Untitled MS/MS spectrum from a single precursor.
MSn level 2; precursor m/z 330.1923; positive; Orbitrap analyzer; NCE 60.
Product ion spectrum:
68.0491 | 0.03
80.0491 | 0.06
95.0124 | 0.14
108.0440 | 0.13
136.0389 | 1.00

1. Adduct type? [M+H]+
2. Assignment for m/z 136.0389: C7H6NO2+
3. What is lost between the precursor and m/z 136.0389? C10H18N4
4. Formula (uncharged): C17H23N5O2
5. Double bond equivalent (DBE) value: 9
6. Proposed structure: CCCn1cnnc1C1CCN(C(=O)c2ccc(OC)nc2)CC1
7. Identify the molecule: 2-METHOXY-5-[4-(4-PROPYL-4H-1,2,4-TRIAZOL-3-YL)PIPERIDINE-1-CARBONYL]PYRIDINE
